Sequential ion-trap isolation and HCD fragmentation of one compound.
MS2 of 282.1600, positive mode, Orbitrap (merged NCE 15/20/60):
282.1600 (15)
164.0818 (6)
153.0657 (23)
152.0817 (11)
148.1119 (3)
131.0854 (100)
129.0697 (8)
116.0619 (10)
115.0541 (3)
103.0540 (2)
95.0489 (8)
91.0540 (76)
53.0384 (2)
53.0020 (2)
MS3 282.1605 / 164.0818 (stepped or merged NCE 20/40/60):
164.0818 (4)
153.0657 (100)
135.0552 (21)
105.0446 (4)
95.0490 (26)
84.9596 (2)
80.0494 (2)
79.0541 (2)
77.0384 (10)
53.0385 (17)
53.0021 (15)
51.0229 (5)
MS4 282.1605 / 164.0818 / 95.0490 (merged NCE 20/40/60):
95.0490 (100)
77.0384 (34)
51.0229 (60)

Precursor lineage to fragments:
C17H20N3O+, minus C9H10 gives C8H10N3O+
Which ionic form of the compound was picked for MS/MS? [M+H]+
So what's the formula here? C17H19N3O
What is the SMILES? c1(C(NC(=O)c2cc(C3CC3)[nH]n2)C2CC2)ccccc1
